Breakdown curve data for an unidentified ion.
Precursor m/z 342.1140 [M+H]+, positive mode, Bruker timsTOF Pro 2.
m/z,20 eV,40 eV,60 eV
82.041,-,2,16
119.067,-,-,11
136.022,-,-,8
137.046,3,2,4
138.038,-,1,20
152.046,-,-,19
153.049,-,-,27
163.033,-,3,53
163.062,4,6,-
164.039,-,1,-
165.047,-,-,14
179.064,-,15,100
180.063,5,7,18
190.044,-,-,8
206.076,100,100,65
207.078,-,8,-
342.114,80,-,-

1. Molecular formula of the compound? C15H15N7OS
2. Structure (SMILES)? Cc1sc2ncnc(NC(C)c3nnc4c(=O)[nH]ccn34)c2c1C
